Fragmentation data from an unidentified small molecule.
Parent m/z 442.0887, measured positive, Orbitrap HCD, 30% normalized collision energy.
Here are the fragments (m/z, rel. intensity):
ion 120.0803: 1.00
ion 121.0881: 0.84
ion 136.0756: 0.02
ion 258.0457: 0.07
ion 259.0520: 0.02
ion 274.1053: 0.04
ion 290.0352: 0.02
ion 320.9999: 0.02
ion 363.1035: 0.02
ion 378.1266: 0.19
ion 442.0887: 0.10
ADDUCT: [M+H]+
NEUTRAL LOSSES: O2S (sulfur dioxide) to 378.1266
FORMULA: C21H19N3O4S2
SMILES: Cc1ccc(C)c(NS(=O)(=O)c2ccc(NC3=NS(=O)(=O)c4ccccc43)cc2)c1
